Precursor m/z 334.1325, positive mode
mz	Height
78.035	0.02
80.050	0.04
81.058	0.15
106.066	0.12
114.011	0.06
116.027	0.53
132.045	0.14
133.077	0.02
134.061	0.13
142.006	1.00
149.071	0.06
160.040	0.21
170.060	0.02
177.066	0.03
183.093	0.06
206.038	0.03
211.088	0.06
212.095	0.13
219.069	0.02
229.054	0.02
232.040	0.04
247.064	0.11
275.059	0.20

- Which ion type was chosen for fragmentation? [M+H]+
- Possible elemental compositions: C13H21FN3O4P (-0.4 ppm), C17H20ClN3O2 (+2.5 ppm), C15H16F5N3 (-3.6 ppm); 59 CHNOPSFCl formulas within 10 ppm
- Which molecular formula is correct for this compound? C17H20ClN3O2
- MS2 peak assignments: 160.040 C9H6NO2+; 142.006 C6H5ClNO+; 116.027 C5H7ClN+
- Functional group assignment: amide; benzene ring; aryl chloride
- Any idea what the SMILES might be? Cc1ccc(NC(=O)c2cc(Cl)cn2C)cc1C(=O)NC(C)C
- Which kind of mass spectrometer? Bruker timsTOF Pro 2
- Collision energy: 40 eV
- CCS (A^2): 186.8
